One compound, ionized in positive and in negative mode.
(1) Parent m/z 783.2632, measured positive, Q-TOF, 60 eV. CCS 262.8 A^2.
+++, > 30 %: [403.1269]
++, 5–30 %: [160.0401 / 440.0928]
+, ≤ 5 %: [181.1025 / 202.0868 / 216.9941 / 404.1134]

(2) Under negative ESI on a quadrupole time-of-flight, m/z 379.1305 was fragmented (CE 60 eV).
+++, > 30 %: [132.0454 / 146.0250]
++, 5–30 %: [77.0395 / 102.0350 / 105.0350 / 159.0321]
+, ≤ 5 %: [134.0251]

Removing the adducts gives 380.1370 from 783.2632 as [2M+Na]+; 380.1378 from 379.1305 as [M-H]-.
FORMULA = C21H20N2O5
FRAGMENTS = from the [2M+Na]+ precursor, 403.1269 C21H20N2NaO5+; 160.0401 C9H6NO2+
SMILES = O=C1c2ccccc2C(=O)N1CC(=O)Nc1cccc(OCC2CCCO2)c1
NAME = 2-(1,3-dioxo-2,3-dihydro-1H-isoindol-2-yl)-N-{3-[(oxolan-2-yl)methoxy]phenyl}acetamide
